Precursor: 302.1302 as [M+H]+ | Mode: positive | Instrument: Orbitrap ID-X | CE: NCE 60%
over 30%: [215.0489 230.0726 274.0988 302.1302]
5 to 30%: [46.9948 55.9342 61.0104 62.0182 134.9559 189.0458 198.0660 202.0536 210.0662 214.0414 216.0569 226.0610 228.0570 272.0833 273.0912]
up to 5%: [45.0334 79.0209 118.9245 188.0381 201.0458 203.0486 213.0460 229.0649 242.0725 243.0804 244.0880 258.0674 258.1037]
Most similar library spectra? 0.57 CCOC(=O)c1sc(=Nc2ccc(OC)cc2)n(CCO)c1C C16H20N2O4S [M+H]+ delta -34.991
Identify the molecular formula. C16H16FN3O2
Formula, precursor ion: C16H17FN3O2+
Annotation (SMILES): CCn1cc(C#N)c(=O)c2cc(F)c(N3CCOCC3)cc21
